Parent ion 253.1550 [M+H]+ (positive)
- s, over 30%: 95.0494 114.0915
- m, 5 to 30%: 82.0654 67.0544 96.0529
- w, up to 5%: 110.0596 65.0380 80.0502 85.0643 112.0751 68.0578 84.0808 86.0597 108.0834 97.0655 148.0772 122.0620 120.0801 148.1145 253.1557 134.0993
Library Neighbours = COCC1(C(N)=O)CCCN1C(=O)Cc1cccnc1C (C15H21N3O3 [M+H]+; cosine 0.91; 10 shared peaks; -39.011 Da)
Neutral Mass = 252.1474
Formula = C13H20N2O3
Precursor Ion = C13H21N2O3+
Fragments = 114.0915 C6H12NO+; 95.0494 C6H7O+; 82.0654 C5H8N+
Smiles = Cc1ccoc1CN1CCCC1(COC)C(N)=O
Instrument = Bruker timsTOF Pro 2
Collision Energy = 40 eV
Ccs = 156.4
